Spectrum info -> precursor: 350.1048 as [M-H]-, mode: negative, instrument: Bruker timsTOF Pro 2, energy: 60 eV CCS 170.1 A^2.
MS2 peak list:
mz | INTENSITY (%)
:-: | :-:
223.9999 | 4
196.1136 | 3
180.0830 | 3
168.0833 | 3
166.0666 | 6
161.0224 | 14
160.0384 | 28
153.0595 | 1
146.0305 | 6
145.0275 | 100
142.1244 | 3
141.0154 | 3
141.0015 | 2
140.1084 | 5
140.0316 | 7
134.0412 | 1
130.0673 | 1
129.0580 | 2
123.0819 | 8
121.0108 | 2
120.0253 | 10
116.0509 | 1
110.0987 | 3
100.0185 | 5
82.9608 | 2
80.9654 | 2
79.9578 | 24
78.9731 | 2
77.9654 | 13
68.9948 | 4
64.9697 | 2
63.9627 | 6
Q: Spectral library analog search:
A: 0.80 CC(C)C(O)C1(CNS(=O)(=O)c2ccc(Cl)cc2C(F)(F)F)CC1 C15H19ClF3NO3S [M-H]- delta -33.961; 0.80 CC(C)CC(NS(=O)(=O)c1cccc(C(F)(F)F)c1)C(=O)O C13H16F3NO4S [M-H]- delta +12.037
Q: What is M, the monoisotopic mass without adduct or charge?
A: 351.1116
Q: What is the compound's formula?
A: C15H20F3NO3S
Q: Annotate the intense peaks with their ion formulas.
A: 145.0275 C7H4F3-, 79.9578 O3S-, 77.9654 NO2S-
Q: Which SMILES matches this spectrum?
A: O=S(=O)(NC1CCCCCC1CO)c1ccccc1C(F)(F)F
